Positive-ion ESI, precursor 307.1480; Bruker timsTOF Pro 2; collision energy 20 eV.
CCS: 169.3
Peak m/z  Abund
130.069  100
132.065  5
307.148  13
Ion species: [M+H]+
What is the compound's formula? C16H22N2O2S
Fragment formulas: 130.069 C6H12NS+
Unsaturation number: 7
Annotation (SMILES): CC(C(=O)N1CCCc2cccc(O)c21)N1CCSCC1
